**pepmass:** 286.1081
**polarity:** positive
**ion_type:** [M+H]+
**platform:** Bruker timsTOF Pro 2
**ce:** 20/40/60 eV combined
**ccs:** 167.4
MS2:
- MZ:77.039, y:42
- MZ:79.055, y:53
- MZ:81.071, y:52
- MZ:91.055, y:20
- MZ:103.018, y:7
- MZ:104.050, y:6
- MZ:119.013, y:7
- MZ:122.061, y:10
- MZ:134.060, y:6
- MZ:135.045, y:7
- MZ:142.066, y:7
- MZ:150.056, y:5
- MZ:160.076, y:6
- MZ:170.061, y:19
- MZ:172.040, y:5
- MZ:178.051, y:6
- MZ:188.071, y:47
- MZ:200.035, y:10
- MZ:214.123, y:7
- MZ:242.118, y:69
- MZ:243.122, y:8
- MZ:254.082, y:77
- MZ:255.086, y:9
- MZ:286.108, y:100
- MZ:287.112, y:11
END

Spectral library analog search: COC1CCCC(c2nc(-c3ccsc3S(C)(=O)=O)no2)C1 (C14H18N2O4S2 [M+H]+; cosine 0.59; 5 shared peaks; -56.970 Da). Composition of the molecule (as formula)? C16H15NO4. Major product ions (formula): 254.082 C15H12NO3+, 242.118 C15H16NO2+, 188.071 C11H10NO2+, 81.071 C6H9+, 79.055 C6H7+. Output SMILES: COC(=O)c1ccc(N2C(=O)C3CC=CCC3C2=O)cc1. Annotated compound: methyl 4-(1,3-dioxo-2,3,3a,4,7,7a-hexahydro-1H-isoindol-2-yl)benzoate.
